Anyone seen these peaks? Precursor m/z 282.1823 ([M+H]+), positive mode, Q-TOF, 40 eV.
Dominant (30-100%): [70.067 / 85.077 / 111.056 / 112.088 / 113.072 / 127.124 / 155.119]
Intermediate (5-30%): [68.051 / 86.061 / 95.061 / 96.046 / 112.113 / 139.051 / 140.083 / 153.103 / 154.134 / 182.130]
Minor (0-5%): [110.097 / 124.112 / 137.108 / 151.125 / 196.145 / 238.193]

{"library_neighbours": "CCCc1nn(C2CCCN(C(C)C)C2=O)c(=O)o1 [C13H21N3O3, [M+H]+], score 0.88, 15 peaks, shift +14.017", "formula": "C14H23N3O3", "fragments": "155.119 C8H15N2O+, 140.083 C6H10N3O+, 127.124 C7H15N2+, 113.072 C5H9N2O+, 112.113 C7H14N+, 111.056 C5H7N2O+, 85.077 C4H9N2+, 70.067 C4H8N+", "rdbe": "5", "smiles": "C1CC(n2nc(C(C)(C)C)oc2=O)C(=O)N(C(C)C)C1"}
